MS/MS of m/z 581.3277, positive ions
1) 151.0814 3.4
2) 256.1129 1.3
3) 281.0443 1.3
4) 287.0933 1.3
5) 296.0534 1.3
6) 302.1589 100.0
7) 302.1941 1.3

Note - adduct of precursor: [2M+Na]+
What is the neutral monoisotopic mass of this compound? 279.1695
Formula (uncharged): C13H21N5O2
Instrument: Bruker timsTOF Pro 2
CE: 60 eV
Collision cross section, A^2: 229.1
